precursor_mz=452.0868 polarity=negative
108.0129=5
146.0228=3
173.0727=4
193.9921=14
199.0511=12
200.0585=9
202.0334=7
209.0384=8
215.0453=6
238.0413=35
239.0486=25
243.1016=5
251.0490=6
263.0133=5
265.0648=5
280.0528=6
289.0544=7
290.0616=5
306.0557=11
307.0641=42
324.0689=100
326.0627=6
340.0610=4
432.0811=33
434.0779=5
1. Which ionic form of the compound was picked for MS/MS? [M-H]-
2. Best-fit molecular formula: C20H21ClFN3O4S
3. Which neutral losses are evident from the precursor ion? FH (hydrogen fluoride) to 432.0811
4. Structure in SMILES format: c1(S(=O)(=O)NCC)ccc(F)c(C(=O)N2CCN(Cc3cccc(Cl)c3)C(=O)C2)c1
5. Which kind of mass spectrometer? Bruker timsTOF Pro 2
6. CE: 40 eV
7. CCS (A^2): 197.6
